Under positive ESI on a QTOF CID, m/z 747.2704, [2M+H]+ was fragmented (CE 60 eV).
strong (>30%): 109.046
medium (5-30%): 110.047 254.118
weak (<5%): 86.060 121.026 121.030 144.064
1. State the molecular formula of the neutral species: C20H20FNO5
2. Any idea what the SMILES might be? O=C(O)CC1CN(C(=O)c2ccccc2OCc2ccc(F)cc2)CCO1
